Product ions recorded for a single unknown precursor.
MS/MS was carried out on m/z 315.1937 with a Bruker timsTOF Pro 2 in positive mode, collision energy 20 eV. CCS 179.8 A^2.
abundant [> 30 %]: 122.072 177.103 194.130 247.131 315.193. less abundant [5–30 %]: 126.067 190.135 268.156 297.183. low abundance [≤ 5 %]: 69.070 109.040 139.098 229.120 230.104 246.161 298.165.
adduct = [M+H]+
formula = C16H22N6O
smiles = Cc1cc(C(=O)NC2(c3nnc[nH]3)CCC2)nn1C(C)C1CC1
